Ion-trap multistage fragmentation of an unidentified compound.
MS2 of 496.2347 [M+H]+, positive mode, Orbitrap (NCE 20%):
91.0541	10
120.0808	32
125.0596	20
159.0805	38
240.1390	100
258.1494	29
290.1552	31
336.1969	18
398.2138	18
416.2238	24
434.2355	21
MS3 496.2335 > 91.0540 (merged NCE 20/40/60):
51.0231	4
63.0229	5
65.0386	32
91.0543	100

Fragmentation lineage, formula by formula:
C28H34NO7+ -(C21H27NO7)-> C7H7+
1. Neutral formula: C28H33NO7
2. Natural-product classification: Alkaloids / Pseudoalkaloids
3. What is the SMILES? CC1CC=CC2C3OC3(C)C(C)C3C(Cc4ccccc4)NC(=O)C23OC(=O)OC=CC(C)(O)C1=O
4. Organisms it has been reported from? Mariannaea elegans, Aspergillus flavipes, Aspergillus clavatus, Rosellinia necatrix and others
